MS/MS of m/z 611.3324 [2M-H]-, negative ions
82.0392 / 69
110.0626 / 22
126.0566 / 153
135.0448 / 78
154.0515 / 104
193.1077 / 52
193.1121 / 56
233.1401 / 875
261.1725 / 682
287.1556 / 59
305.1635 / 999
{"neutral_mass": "306.1692", "formula": "C15H22N4O3", "fragments": "305.1635 C15H21N4O3-; 261.1725 C14H21N4O-; 233.1401 C12H17N4O-", "groups": "carboxylic acid, amide, tertiary amine, pyrrolidine, pyrazole", "smiles": "O=C(CN1CCCC1C(=O)O)Nc1ccnn1C1CCCC1", "instrument": "Bruker timsTOF Pro 2", "collision_energy": "60 eV", "ccs": "241.6"}
